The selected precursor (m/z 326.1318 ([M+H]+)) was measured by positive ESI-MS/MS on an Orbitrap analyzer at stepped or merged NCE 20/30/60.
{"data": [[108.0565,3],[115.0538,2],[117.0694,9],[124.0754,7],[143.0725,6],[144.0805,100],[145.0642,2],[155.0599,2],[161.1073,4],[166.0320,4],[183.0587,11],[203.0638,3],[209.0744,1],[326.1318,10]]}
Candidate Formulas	C17H21ClFNO2 (+0.1 ppm), C18H19N3OS (-1.1 ppm), C14H22ClF2NO3 (-3.4 ppm); 23 CHNOPSFCl formulas within 5 ppm
Formula	C18H19N3OS
Precursor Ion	C18H20N3OS+
Fragments	183.0587 C8H11N2OS+, 144.0805 C10H10N+, 124.0754 C7H10NO+
Smiles	COc1ccc(NC(=S)NCCc2c[nH]c3ccccc23)cc1
